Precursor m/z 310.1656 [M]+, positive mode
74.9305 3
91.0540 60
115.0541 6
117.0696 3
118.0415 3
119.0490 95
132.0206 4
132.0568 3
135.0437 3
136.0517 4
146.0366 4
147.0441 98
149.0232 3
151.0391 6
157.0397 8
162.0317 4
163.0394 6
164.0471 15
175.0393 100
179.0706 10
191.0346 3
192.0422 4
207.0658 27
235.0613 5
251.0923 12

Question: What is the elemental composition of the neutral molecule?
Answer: C16H24NO5+
Question: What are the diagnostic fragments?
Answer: 163.0394 = caffeoyl acylium, 147.0441 = coumaroyl acylium, 91.0540 = benzyl/tropylium
Question: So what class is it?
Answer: Cinnamic acids and derivatives / Hydroxycinnamic acids and derivatives
Question: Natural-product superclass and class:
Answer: Shikimates and Phenylpropanoids / Phenylpropanoids (C6-C3)
Question: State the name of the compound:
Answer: sinapine iodide
Question: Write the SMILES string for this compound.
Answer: COc1cc(C=CC(=O)OCC[N+](C)(C)C)cc(OC)c1O
Question: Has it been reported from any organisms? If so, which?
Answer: Arabidopsis thaliana, Brassica napus, Isatis quadrialata, Brassica rapa, among others
Question: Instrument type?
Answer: Orbitrap ID-X
Question: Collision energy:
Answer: NCE 60%
